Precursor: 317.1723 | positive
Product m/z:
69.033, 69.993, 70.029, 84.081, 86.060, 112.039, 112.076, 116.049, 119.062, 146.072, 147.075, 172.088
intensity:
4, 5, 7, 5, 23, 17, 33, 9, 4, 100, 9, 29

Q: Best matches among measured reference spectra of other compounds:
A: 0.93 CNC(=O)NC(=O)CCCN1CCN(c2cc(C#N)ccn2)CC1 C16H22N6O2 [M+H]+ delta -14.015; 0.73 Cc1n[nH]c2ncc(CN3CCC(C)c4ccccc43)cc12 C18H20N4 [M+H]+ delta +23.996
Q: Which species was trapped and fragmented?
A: [M+H]+
Q: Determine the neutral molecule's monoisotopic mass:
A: 316.1648
Q: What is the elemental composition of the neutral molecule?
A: C15H20N6O2
Q: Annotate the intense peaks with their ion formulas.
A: 172.088 C10H10N3+; 146.072 C8H8N3+; 112.076 C6H10NO+
Q: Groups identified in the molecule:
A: amide; imide; tertiary amine; nitrile; urea; pyridine; piperazine
Q: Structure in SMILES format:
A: N#Cc1ccnc(N2CCN(CCCC(=O)NC(N)=O)CC2)c1
Q: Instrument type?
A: Bruker timsTOF Pro 2
Q: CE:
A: 40 eV
Q: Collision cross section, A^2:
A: 182.9
